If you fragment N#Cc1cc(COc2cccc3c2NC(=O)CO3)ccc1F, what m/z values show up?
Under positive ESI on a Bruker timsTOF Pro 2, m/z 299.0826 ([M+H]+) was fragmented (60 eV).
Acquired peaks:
81.0142 (21), 82.0088 (20), 83.0292 (41), 88.0188 (22), 90.0340 (24), 107.0293 (999), 108.0247 (180), 114.0338 (35), 134.0404 (837), 136.0399 (134)
CCS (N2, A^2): 162.5
